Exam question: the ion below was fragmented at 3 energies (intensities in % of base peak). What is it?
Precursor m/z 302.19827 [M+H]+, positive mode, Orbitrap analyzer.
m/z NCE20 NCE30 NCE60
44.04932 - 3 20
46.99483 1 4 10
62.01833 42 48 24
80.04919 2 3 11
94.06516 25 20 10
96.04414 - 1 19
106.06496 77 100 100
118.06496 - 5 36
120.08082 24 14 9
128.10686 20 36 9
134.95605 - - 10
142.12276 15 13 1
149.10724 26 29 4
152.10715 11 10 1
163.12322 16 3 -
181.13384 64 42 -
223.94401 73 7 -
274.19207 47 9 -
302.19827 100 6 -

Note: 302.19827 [C16H24N5O+] is the top peak at low CE, replaced by 106.06496 [C7H8N+] once the energy is high.
Predicted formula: C16H23N5O. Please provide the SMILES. C(c1cn(CCc2ccccn2)nn1)N1CCC(OC)CC1.
